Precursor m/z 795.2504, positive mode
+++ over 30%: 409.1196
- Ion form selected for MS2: [2M+Na]+
- Molecule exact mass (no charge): 386.1300
- What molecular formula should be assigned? C20H22N2O4S
- Instrument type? Bruker timsTOF Pro 2
- Which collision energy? 20 eV
- Collision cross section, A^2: 271.2
